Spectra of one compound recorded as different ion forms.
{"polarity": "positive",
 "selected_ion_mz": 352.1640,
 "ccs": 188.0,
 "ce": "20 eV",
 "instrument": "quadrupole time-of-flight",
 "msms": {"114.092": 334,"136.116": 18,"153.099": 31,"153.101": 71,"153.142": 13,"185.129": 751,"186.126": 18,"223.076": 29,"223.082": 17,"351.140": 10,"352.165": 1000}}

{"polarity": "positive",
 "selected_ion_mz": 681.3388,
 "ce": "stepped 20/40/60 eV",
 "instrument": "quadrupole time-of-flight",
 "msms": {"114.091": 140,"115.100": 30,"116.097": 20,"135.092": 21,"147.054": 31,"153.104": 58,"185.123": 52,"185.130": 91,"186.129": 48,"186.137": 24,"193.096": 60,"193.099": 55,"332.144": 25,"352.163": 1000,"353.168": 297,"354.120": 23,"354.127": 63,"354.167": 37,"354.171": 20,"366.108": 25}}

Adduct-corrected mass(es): 329.1748 from 352.1640 as [M+Na]+, 329.1748 from 681.3388 as [2M+Na]+.
1. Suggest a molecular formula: C18H23N3O3
2. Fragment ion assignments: from the [M+Na]+ precursor, 185.129 C9H17N2O2+, 153.101 C8H13N2O+, 153.099 C6H14N2NaO+, 114.092 C6H12NO+
3. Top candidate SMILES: CNC(=O)C1(COC)CCCN1Cc1cc(-c2ccccc2)on1
